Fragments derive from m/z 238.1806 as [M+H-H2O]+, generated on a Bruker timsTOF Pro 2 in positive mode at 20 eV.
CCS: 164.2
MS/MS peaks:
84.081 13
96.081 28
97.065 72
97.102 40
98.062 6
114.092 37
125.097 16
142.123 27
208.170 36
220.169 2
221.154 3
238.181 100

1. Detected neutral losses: CH2O (formaldehyde) to 208.170
2. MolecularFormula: C14H25NO3
3. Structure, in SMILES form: O=C(CC1CCCCC1)NCC1(O)CCOCC1
4. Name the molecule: 2-cyclohexyl-N-[(4-hydroxyoxan-4-yl)methyl]acetamide
